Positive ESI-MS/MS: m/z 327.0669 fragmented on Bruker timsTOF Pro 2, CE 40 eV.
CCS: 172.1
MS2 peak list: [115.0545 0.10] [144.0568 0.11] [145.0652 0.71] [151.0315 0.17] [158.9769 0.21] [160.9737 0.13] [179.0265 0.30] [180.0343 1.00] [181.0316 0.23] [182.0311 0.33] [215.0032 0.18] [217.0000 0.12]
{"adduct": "[M+H]+", "formula": "C15H16Cl2N2O2", "groups": "urea, benzene ring, aryl chloride, alkyne", "smiles": "C#CCCNC(=O)NC1CCCOc2c1ccc(Cl)c2Cl", "name": "3-(but-3-yn-1-yl)-1-(8,9-dichloro-2,3,4,5-tetrahydro-1-benzoxepin-5-yl)urea"}
